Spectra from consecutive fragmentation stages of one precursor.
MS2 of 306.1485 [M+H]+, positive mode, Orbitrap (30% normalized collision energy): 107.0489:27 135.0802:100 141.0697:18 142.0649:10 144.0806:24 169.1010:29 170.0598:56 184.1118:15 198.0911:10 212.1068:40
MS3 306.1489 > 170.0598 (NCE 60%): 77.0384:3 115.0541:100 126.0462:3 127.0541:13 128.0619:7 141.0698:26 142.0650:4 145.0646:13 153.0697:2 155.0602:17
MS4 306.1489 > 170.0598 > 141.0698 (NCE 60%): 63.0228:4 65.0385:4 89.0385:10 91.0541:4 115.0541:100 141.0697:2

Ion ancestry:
C20H20NO2+ -(C9H12O)-> C11H8NO+
Molecular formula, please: C20H19NO2
Can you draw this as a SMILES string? CCC(Oc1ccccc1)C(=O)Nc1cccc2ccccc12
Which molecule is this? N-(1-naphthyl)-2-phenoxybutanamide
